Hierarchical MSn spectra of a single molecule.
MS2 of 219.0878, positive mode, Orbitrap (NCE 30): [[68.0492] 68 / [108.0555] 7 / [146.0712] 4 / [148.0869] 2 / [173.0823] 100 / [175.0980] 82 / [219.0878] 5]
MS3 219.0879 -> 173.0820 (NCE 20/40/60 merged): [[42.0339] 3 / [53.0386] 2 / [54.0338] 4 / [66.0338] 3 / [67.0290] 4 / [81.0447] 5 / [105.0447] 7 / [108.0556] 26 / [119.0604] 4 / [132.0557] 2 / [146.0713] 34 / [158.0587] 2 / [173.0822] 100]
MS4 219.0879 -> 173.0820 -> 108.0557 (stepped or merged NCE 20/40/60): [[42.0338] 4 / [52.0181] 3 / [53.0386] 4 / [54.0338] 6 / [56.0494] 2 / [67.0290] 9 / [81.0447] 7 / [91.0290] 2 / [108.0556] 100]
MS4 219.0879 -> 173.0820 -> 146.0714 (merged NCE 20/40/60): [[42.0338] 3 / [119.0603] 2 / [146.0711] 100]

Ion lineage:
C10H11N4O2+ -(CH2O2)-> C9H9N4+ -(CHN)-> C8H8N3+
Name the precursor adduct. [M+H]+. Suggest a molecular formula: C10H10N4O2. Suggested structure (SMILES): Cc1cnc(-c2ccn(C)n2)nc1C(=O)O.
